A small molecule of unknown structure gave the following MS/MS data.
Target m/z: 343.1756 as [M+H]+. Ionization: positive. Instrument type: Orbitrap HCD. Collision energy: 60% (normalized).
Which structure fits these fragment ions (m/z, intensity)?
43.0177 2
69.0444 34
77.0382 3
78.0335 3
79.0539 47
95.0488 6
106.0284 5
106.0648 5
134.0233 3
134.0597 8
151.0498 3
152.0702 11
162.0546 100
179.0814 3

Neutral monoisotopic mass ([M+H]+): 343.1756 - 1.0073 = 342.1683 Da
Candidates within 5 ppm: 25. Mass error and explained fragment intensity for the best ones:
C13H23ClN8O 0.0 ppm, 100%
C12H23N8O2P +0.5 ppm, 100%
C11H19FN10O2 +2.0 ppm, 100%
C18H22N4O3 -2.5 ppm, 100%
Equal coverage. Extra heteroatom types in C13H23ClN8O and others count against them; C18H22N4O3 stands (-2.5 ppm, RDBE 10).
Fragment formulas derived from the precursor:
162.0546 C9H8NO2+, loss of C9H15N3O
134.0597 C8H8NO+, loss of C10H15N3O2
106.0648 C7H8N+, loss of C11H15N3O3
106.0284 C6H4NO+, loss of C12H19N3O2
95.0488 C6H7O+, loss of C12H16N4O2
79.0539 C6H7+, loss of C12H16N4O3
69.0444 C3H5N2+, loss of C15H18N2O3
Substructure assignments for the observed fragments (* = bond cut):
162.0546 *C(=O)c1cnc2c(c1)CCCO2
134.0597 *c1cnc2c(c1)CCCO2
95.0488 *CC1CC(*)C(O)C1
69.0444 *n1cccn1
Match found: C18H22N4O3 / O=C(NC1CC(Cn2cccn2)CC1O)c1cnc2c(c1)CCCO2
